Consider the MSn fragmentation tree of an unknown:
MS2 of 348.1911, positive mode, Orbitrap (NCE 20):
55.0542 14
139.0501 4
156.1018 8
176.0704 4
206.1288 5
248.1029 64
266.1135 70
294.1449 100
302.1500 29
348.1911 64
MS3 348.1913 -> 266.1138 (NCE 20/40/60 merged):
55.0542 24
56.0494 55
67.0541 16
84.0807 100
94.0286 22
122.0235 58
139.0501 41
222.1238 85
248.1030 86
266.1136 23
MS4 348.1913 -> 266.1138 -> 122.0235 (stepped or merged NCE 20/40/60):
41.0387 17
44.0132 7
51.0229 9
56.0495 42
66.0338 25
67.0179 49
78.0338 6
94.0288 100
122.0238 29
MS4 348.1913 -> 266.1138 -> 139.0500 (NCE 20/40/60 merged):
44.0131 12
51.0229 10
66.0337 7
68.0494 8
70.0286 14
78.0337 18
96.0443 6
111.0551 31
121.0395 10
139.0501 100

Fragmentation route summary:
C18H26N3O4+ -(C6H10)-> C12H16N3O4+ -(C6H12N2O2)-> C6H4NO2+
C18H26N3O4+ -(C6H10)-> C12H16N3O4+ -(C6H9NO2)-> C6H7N2O2+
ADDUCT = [M+H]+
FORMULA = C18H25N3O4
SMILES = CCOC(=O)N1CCC(NC(=O)c2ccnc(OCC3CC3)c2)CC1
